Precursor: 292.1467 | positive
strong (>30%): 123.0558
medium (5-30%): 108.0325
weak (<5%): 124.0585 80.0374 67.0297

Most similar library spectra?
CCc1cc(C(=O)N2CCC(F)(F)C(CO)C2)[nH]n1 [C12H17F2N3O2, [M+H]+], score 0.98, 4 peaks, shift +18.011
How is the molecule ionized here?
[M+H]+
Possible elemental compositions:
C12H19F2N3O3 (-0.1 ppm), C17H22ClNO (+1.5 ppm), C15H18FN3O2 (+3.8 ppm), C20H18FN (-10.0 ppm); 21 CHNOPSFCl formulas within 10 ppm
Molecular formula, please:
C15H18FN3O2
Proposed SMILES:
CCc1cc(C(=O)NCC(C)Oc2cccc(F)c2)[nH]n1
Instrument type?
Bruker timsTOF Pro 2
Collision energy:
60 eV
CCS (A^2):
171.2
